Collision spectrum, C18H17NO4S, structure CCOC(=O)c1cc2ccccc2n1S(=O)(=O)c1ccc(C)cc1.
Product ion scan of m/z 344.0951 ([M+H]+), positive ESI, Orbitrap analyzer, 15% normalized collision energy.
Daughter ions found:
strong (>30%): 144.0445 [C9H6NO+] 155.0162 [C7H7O2S+] 189.0786 [C11H11NO2+] 298.0536 [C16H12NO3S+]
medium (5-30%): 109.0649
weak (<5%): 91.0544 [C7H7+]
